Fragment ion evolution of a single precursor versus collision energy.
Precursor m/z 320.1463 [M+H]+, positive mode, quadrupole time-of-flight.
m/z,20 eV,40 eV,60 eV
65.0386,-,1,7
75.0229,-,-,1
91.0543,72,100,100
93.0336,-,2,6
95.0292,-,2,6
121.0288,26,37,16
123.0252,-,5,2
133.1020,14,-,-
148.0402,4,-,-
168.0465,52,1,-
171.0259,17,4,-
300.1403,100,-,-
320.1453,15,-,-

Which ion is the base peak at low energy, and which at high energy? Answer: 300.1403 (C18H19FNO2+) and 91.0543 (C7H7+), respectively.
FRAGMENTS: 300.1403 C18H19FNO2+, 171.0259 C8H5F2O2+, 168.0465 C8H7FNO2+, 121.0288 C7H5O2+, 91.0543 C7H7+
FORMULA: C18H19F2NO2
SMILES: CCC(CNC(=O)c1ccccc1OC(F)F)c1ccccc1
